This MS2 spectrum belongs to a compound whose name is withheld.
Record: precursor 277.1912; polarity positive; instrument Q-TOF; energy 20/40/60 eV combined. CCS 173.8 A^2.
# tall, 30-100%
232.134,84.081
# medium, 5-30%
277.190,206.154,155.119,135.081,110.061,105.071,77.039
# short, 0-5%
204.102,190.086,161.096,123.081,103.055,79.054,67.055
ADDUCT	[M+H]+
FORMULA	C16H24N2O2
SMILES	CCNC(=O)N1CCC(Oc2cc(C)ccc2C)CC1
